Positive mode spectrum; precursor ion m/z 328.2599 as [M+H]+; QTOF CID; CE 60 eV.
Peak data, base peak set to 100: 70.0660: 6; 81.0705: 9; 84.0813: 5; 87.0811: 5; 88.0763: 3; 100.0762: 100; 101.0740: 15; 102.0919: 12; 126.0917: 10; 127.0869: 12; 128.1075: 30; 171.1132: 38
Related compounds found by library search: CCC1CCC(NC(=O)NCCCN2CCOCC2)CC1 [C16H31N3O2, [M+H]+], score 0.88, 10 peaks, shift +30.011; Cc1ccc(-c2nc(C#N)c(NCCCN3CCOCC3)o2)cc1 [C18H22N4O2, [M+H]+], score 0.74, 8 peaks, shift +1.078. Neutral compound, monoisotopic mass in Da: 327.2522. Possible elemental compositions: C17H33N3O3 (+1.3 ppm), C10H30FN9O2 (+6.0 ppm), C15H30FN7 (-6.3 ppm), C13H29N9O (+9.5 ppm), C12H31F2N7O (-9.8 ppm); 7 CHNOPSFCl formulas within 10 ppm. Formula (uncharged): C17H33N3O3. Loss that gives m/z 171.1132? C9H19NO. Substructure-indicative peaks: 100.0762 = methylene-morpholinium. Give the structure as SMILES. C1C(NC(=O)NCCCN2CCOCC2)CCOC1C(C)(C)C. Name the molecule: 3-(2-tert-butyloxan-4-yl)-1-[3-(morpholin-4-yl)propyl]urea.
